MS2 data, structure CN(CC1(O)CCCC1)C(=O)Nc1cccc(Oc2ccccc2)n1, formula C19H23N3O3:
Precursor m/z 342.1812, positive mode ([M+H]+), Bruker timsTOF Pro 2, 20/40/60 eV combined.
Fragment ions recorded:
- tall (>30%): 213.0670
- medium (5-30%): 112.1130,130.1236,170.0607,187.0876,244.1090,324.1722,342.1824
- short (<5%): 91.0297,119.0247
